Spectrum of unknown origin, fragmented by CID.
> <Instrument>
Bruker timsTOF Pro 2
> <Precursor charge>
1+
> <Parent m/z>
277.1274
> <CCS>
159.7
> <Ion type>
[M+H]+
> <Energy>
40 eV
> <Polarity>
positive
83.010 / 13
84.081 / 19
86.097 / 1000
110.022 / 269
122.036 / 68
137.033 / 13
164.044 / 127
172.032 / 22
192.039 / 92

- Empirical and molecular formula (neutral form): C11H15F3N4O
- Give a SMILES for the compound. CCN(C(=O)Nc1cnn(CC(F)(F)F)c1)C1CC1
